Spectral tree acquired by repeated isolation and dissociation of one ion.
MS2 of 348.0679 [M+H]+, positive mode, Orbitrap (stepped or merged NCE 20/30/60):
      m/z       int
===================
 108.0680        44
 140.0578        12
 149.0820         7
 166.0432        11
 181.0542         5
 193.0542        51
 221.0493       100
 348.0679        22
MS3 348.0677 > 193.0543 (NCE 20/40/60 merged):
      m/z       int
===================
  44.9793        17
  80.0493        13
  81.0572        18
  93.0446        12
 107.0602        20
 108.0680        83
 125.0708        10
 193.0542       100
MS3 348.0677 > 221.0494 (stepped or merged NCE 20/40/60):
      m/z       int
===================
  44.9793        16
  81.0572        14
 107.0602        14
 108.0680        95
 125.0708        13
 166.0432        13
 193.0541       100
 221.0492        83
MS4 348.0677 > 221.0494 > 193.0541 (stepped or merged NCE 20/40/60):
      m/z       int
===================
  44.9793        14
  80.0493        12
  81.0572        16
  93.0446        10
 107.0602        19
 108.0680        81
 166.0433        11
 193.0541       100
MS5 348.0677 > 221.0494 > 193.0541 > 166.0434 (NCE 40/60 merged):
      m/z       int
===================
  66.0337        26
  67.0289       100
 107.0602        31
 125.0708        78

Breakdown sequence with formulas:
C15H15ClN5OS+ -(C7H6ClNO)-> C8H9N4S+
C15H15ClN5OS+ -(C6H6ClN)-> C9H9N4OS+ -(CO)-> C8H9N4S+ -(CHN)-> C7H8N3S+
Question: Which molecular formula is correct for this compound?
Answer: C15H14ClN5OS
Question: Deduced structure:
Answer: Cc1cc(C)n2nc(SCC(=O)Nc3ccc(Cl)cc3)nc2n1
